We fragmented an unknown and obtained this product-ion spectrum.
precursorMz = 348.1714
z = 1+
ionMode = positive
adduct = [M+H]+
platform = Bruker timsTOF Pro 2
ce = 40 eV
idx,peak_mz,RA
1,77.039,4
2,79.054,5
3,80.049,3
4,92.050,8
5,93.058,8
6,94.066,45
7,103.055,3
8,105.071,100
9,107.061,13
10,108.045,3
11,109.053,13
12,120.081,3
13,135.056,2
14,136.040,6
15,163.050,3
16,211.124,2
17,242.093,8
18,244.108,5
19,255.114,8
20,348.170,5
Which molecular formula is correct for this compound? C21H21N3O2
Predicted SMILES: Cc1ccccc1CN(Cc1cccnc1)C(=O)c1ccn(C)c(=O)c1
Any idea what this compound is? 1-methyl-N-[(2-methylphenyl)methyl]-2-oxo-N-[(pyridin-3-yl)methyl]-1,2-dihydropyridine-4-carboxamide
